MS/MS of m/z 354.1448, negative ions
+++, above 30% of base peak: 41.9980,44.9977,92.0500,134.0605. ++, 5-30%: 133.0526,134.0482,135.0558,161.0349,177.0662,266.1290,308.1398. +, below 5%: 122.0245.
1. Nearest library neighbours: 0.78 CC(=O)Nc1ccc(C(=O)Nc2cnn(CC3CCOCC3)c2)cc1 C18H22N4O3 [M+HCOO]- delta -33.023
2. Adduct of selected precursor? [M+HCOO]-
3. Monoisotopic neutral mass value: 309.1477
4. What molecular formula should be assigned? C18H19N3O2
5. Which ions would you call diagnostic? 41.9980 = cyanate
6. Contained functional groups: amide; benzene ring; pyridine
7. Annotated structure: CC(=O)Nc1ccc(C(=O)NCc2ccc(C3CC3)nc2)cc1
8. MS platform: Orbitrap ID-X
9. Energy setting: NCE 60
